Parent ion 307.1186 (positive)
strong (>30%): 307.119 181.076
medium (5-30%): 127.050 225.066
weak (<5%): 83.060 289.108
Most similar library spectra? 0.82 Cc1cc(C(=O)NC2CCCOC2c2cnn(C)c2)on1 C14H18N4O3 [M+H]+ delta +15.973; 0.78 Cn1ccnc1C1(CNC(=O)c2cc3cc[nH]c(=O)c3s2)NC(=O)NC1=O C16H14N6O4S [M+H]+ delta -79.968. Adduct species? [M+H]+. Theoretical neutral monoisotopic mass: 306.1117. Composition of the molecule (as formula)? C17H14N4O2. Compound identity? N-{4-[(1-methyl-1H-imidazol-2-yl)carbonyl]phenyl}pyridine-2-carboxamide. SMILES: Cn1ccnc1C(=O)c1ccc(NC(=O)c2ccccn2)cc1. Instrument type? Orbitrap ID-X. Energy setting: 20% (normalized).
